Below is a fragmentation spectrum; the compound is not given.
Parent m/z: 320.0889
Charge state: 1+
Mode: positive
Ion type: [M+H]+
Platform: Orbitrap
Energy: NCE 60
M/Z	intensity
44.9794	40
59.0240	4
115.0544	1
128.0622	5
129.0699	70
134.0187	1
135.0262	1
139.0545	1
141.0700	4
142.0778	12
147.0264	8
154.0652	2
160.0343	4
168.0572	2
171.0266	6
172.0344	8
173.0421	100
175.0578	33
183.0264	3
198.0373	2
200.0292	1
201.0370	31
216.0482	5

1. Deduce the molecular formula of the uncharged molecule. C15H17N3OS2
2. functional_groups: amide, benzene ring, thiophene
3. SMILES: CCNC(=S)NNC(=O)c1csc(C)c1-c1ccccc1
